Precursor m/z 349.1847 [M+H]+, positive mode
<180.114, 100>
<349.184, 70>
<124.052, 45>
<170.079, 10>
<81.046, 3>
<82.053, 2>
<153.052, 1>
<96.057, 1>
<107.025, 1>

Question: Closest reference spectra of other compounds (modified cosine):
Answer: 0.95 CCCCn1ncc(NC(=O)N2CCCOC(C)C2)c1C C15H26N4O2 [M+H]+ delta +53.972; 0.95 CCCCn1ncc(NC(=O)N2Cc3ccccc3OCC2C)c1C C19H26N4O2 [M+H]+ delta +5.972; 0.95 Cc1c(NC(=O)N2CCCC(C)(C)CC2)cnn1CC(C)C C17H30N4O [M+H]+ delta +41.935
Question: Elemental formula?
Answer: C18H22F2N4O
Question: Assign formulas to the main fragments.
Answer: 180.114 C9H14N3O+, 170.079 C9H10F2N+, 124.052 C5H6N3O+
Question: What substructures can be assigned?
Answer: urea; benzene ring; pyrazole; aryl fluoride
Question: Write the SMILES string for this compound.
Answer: CCCCn1ncc(NC(=O)N2CCc3c(F)ccc(F)c3C2)c1C
Question: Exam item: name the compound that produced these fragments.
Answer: N-(1-butyl-5-methyl-1H-pyrazol-4-yl)-5,8-difluoro-1,2,3,4-tetrahydroisoquinoline-2-carboxamide
Question: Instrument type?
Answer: Bruker timsTOF Pro 2
Question: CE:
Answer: stepped 20/40/60 eV
Question: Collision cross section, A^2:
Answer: 190.1
